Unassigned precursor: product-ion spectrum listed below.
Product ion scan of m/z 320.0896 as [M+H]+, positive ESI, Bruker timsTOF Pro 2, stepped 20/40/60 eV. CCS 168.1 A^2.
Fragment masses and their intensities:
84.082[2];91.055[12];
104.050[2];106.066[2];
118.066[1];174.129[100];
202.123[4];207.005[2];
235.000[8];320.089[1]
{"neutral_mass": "319.0813", "precursor_ion": "C15H18N3OS2+", "fragments": "235.000 C10H7N2OS2+; 202.123 C13H16NO+; 174.129 C12H16N+; 91.055 C7H7+", "neutral_losses": "C5H11N (piperidine) to 235.000", "diagnostic_ions": "91.055 = benzyl/tropylium", "formula": "C15H17N3OS2", "rdbe": "9", "groups": "amide; thioether; benzene ring; piperidine", "smiles": "O=C(C(Sc1nncs1)c1ccccc1)N1CCCCC1"}
